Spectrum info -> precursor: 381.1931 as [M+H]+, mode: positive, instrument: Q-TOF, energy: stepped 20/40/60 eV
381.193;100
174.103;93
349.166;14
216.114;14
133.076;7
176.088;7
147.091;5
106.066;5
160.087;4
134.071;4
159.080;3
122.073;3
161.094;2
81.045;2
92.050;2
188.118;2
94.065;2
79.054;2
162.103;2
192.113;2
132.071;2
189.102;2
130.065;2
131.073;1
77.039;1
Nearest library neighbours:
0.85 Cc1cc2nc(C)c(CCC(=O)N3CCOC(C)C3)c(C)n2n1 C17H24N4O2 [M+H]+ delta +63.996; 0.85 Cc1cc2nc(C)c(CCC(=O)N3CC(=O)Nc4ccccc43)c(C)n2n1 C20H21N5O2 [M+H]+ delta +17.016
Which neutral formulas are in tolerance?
C14H29F4N2O3P (+1.7 ppm), C21H24N4O3 (+2.6 ppm), C11H22F6N8 (-3.5 ppm), C13H29ClN8OS (-4.0 ppm); 66 CHNOPSFCl formulas within 10 ppm
What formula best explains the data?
C21H24N4O3
Canonical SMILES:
COC(=O)c1cccc(NC(=O)CCc2c(C)nc3cc(C)nn3c2C)c1C
